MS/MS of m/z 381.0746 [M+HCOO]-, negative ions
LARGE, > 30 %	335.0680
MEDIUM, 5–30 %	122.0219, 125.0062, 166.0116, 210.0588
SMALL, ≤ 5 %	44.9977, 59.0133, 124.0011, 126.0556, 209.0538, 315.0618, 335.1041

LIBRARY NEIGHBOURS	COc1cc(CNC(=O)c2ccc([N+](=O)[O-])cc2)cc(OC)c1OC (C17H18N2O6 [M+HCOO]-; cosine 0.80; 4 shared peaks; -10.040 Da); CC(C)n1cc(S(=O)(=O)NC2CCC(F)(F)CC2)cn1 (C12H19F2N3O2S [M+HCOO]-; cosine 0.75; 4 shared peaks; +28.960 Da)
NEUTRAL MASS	336.0755
CANDIDATE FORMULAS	C21H11F3O (+0.6 ppm), C12H18Cl2N4O3 (+2.4 ppm), C11H20F3O4PS (-2.4 ppm), C13H15F3N2O3S (+2.5 ppm); 52 CHNOPSFCl formulas within 5 ppm
FORMULA	C13H15F3N2O3S
PRECURSOR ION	C14H16F3N2O5S-
FRAGMENTS	335.0680 C13H14F3N2O3S-; 315.0618 C13H13F2N2O3S-; 125.0062 C6H5OS-; 122.0219 C4H3F3N-
SMILES	O=C(CC(=O)N1CCOC(c2cccs2)C1)NCC(F)(F)F
INSTRUMENT	Orbitrap ID-X
COLLISION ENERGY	NCE 20%
